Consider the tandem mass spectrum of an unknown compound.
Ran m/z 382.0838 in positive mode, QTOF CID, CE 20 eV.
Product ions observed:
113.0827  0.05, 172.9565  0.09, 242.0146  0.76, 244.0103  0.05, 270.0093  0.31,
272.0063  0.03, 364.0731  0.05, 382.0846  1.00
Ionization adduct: [M+H]+
What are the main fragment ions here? 364.0731 C16H16Cl2N5O+; 270.0093 C12H10Cl2NO2+; 242.0146 C11H10Cl2NO+; 172.9565 C7H3Cl2O+; 113.0827 C4H9N4+
Which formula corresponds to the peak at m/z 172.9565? C7H3Cl2O+
What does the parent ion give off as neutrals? H2O (water) to 364.0731
Composition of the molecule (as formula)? C16H17Cl2N5O2
List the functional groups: amide, benzene ring, pyrrolidine, aryl chloride
Best-matching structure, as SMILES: Cn1cnnc1CNC(=O)C1CCCN1C(=O)c1cc(Cl)ccc1Cl
What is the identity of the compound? 1-(2,5-dichlorobenzoyl)-N-[(4-methyl-4H-1,2,4-triazol-3-yl)methyl]pyrrolidine-2-carboxamide
